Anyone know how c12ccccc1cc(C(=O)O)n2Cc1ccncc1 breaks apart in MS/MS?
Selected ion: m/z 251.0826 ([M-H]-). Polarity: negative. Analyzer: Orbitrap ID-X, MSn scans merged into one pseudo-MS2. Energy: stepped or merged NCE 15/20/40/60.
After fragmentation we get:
78.0347|29 "C5H4N-"
116.0504|2 "C8H6N-"
117.0456|4
128.0503|15 "C9H6N-"
141.0455|2
179.0736|2
180.0814|4
204.0688|5
205.0766|13 "C14H9N2-"
206.0844|4 "C14H10N2-"
207.0920|100 "C14H11N2-"
251.0819|10 "C15H11N2O2-"
